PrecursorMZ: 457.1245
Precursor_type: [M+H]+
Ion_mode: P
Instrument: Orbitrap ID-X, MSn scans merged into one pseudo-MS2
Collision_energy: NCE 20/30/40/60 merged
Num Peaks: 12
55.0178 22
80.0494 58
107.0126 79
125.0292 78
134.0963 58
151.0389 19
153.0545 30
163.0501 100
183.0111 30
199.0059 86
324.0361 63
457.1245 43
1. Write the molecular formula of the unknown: C23H24N2O4S2
2. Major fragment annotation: 324.0361 C14H14NO4S2+; 199.0059 C8H7O4S+; 134.0963 C9H12N+; 125.0292 C6H7NS+; 107.0126 C6H3O2+
3. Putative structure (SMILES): O=S(=O)(NCC(c1ccsc1)N1CCc2ccccc2C1)c1ccc2c(c1)OCCO2
